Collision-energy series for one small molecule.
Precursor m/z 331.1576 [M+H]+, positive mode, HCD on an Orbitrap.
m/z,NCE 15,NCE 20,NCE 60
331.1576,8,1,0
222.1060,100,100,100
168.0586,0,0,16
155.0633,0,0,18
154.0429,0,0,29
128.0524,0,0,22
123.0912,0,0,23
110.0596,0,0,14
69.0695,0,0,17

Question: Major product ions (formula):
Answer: 222.1060 C11H16N3S+, 168.0586 C7H10N3S+, 154.0429 C6H8N3S+, 110.0596 C6H8NO+, 69.0695 C5H9+
Question: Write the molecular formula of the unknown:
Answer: C17H22N4OS
Question: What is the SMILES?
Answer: Cc1cnccc1OCC1CCN(c2nc(C3CC3)ns2)CC1
